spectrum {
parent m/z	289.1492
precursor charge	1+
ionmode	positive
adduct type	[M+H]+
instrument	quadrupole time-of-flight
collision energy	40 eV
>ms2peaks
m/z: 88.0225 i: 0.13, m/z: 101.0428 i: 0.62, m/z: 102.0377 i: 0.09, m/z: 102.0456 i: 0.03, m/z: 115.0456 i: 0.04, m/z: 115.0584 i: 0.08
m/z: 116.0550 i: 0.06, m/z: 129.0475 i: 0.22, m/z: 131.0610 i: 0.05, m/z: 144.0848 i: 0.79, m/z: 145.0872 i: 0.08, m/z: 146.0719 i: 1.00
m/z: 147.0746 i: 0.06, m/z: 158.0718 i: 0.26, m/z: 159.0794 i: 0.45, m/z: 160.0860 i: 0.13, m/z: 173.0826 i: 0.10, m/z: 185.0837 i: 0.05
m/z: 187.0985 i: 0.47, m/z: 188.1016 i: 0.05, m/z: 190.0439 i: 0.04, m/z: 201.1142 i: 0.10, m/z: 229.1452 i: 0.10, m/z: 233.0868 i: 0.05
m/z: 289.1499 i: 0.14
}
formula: C15H20N4S
rdbe: 8
smiles: CCC1CN(Cc2nc(N)c3ccccc3n2)CCS1
